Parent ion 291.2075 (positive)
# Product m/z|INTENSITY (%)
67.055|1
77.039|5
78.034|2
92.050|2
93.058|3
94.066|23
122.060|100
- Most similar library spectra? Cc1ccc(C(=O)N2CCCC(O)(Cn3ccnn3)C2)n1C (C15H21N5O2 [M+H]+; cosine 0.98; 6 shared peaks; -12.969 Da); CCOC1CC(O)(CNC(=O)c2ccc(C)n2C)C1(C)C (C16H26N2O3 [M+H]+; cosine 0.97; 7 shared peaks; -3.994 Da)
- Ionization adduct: [M+H]+
- Mass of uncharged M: 290.1994
- Candidate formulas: C10H26N8S (+0.4 ppm), C17H26N2O2 (+2.7 ppm), C16H31ClO2 (-3.6 ppm), C14H30N2O2S (-8.9 ppm); 9 CHNOPSFCl formulas within 10 ppm
- MolecularFormula: C17H26N2O2
- Major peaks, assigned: 122.060 C7H8NO+, 94.066 C6H8N+, 93.058 C6H7N+, 77.039 C6H5+
- Annotated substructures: amide, alcohol, pyrrolidine
- Structure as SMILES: Cc1ccc(C(=O)N2CCCC2C2CCCCC2O)n1C
- Instrument: Bruker timsTOF Pro 2
- Which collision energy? 60 eV
- Collision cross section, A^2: 168.6
